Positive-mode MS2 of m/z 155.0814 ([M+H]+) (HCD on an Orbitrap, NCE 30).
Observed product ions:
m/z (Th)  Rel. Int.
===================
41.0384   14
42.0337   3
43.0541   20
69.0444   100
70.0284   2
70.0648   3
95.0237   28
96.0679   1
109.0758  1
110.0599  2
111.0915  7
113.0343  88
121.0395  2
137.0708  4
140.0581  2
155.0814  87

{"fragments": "113.0343 C4H5N2O2+; 95.0237 C4H3N2O+; 69.0444 C3H5N2+", "neutral_losses": "C3H6 (propene) to 113.0343", "formula": "C7H10N2O2", "rdbe": "4", "smiles": "CC(C)c1[nH]ncc1C(=O)O", "name": "3-Isopropylpyrazole-4-carboxylic acid"}
